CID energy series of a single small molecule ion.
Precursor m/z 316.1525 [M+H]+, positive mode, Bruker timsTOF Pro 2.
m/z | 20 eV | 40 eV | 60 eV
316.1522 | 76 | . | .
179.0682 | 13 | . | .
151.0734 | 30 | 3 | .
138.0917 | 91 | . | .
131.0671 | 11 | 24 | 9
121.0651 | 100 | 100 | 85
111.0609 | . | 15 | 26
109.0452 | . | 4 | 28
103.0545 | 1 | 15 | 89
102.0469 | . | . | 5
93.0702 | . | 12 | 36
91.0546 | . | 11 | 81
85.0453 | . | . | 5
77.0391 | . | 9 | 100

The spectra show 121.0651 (C8H9O+) as the strongest signal at low energy, with 77.0391 (C6H5+) taking its place at high energy.
State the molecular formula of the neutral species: C16H20F3NO2. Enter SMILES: O=C(NCCc1ccc(O)cc1)C1CCCCC1C(F)(F)F.
